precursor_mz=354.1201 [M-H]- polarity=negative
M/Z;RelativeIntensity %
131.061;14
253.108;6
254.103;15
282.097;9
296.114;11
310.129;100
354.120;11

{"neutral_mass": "355.1281", "formula": "C17H17N5O4", "neutral_losses": "CO2 (carbon dioxide) to 310.129", "class": "Organonitrogen compounds / Amines", "smiles": "n1(CC(=O)O)c(=O)c2c(nc3n2CCN3c2ccccc2C)n(C)c1=O", "instrument": "Orbitrap ID-X", "collision_energy": "NCE 20"}
